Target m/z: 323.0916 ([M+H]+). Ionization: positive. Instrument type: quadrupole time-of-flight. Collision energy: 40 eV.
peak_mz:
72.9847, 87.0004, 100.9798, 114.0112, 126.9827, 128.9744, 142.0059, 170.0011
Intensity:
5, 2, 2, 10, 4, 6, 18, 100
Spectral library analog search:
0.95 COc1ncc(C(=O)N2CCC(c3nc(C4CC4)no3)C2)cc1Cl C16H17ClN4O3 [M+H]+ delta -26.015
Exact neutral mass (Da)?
322.0833
Formulas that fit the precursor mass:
C10H16FN4O5P (+0.3 ppm), C16H15FO6 (-2.9 ppm), C14H15ClN4O3 (+3.3 ppm), C13H16F2O7 (-6.5 ppm); 85 CHNOPSFCl formulas within 10 ppm
Deduce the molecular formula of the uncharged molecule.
C14H15ClN4O3
Write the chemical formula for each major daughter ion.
170.0011 C7H5ClNO2+, 142.0059 C6H5ClNO+, 114.0112 C5H5ClN+
Which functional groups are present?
amide; methoxy; pyridine; pyrrolidine; aryl chloride
Title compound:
3-chloro-2-methoxy-5-[3-(3-methyl-1,2,4-oxadiazol-5-yl)pyrrolidine-1-carbonyl]pyridine
Can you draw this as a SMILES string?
COc1ncc(C(=O)N2CCC(c3nc(C)no3)C2)cc1Cl
